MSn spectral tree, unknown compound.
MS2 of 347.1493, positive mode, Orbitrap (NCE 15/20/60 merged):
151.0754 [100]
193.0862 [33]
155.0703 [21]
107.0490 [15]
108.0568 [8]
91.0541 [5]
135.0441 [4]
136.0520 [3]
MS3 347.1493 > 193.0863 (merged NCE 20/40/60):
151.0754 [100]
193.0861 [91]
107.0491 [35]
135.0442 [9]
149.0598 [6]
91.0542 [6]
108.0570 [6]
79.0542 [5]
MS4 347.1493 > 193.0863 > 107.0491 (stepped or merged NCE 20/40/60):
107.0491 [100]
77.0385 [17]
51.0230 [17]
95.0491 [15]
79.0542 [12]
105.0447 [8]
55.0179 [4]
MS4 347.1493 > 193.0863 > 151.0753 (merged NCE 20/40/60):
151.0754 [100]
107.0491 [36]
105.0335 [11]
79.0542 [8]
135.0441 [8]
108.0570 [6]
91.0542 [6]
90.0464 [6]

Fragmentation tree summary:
C19H23O6+ -(C8H10O3)-> C11H13O3+ -(C4H6O2)-> C7H7O+
C19H23O6+ -(C8H10O3)-> C11H13O3+ -(C2H2O)-> C9H11O2+
1. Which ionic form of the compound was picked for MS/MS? [M+H]+
2. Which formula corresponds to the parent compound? C19H22O6
3. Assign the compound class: Chalcones and dihydrochalcones
4. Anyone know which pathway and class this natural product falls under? Shikimates and Phenylpropanoids / Flavonoids / Chalcones
5. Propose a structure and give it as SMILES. c1(OC)cc(OC)cc(O)c1C(=O)CCc1ccc(OC)c(OC)c1
6. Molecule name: 3-(3,4-dimethoxyphenyl)-1-(2-hydroxy-4,6-dimethoxyphenyl)propan-1-one
7. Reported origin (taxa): Garcinia nervosa
